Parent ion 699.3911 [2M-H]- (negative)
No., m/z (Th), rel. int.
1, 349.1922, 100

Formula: C22H26N2O2
Fragments: 349.1922 C22H25N2O2-
Instrument: Bruker timsTOF Pro 2
Collision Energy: 20 eV
Ccs: 255.8
